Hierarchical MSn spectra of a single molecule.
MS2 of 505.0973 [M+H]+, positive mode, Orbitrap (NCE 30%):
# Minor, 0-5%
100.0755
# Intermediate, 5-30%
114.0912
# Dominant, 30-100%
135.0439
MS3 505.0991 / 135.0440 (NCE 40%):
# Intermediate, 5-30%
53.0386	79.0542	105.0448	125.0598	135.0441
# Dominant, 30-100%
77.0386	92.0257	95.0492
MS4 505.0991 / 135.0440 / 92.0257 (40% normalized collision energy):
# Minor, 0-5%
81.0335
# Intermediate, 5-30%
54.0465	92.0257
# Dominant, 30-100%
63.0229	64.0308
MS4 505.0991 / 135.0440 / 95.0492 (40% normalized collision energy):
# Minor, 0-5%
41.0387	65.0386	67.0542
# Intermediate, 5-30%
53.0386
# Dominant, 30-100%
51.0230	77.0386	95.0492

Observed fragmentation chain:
C23H26IN2O3+, minus C15H19IN2O gives C8H7O2+, minus C2H3O gives C6H4O+
C23H26IN2O3+, minus C15H19IN2O gives C8H7O2+, minus C2O gives C6H7O+
1. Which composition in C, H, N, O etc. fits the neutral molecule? C23H25IN2O3
2. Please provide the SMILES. COc1ccc(C(=O)c2c(C)n(CCN3CCOCC3)c3cc(I)ccc23)cc1
